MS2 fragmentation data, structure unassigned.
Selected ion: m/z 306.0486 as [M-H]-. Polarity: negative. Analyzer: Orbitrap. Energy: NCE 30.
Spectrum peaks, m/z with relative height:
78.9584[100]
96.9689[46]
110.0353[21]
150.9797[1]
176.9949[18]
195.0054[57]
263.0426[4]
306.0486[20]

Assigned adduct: [M-H]-. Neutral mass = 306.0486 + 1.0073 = 307.0559 Da.
Accurate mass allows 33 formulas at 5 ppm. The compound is C9H14N3O7P (-3.5 ppm, 5 rings plus double bonds).
What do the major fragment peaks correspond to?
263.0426 C8H12N2O6P-, loss of CHNO
110.0353 C4H4N3O-, loss of C5H9O6P
96.9689 H2O4P-, loss of C9H11N3O3; dihydrogen phosphate
78.9584 O3P-, loss of C9H13N3O4; metaphosphate
The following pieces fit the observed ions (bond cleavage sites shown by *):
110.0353 *n1ccc(N)nc1=O
96.9689 *OP(=O)(O)O
78.9584 *P(=O)(O)O
These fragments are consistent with [(2R,3S,5R)-3-hydroxy-5-(2-hydroxy-4-iminopyrimidin-1-yl)oxolan-2-yl]methyl dihydrogen phosphate, C9H14N3O7P (Nc1ccn(C2CC(O)C(COP(=O)(O)O)O2)c(=O)n1).
Isomers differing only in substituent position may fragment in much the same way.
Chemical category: Nucleosides, nucleotides, and analogues > Pyrimidine nucleotides
